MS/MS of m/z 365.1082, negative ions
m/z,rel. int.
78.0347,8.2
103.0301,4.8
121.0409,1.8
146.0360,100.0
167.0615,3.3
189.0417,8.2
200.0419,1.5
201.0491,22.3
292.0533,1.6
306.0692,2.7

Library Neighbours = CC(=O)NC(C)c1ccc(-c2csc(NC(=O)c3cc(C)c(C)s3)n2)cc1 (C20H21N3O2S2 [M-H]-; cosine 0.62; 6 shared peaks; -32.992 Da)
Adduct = [M-H]-
Candidate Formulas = C19H18N4O2S (+1.2 ppm), C10H18F4N4O6 (-2.1 ppm), C9H24Cl2N6O5 (-8.3 ppm); 123 CHNOPSFCl formulas within 10 ppm
Formula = C19H18N4O2S
Rdbe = 13
Smiles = CC(C)c1sc(NC(=O)c2ccc(C(N)=O)nc2)nc1-c1ccccc1
Name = N5-[4-phenyl-5-(propan-2-yl)-1,3-thiazol-2-yl]pyridine-2,5-dicarboxamide
Instrument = Bruker timsTOF Pro 2
Collision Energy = 60 eV
Ccs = 196.7
